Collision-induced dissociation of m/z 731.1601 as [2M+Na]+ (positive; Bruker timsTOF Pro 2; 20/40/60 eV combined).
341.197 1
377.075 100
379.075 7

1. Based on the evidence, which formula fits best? C16H16F2N2O3S
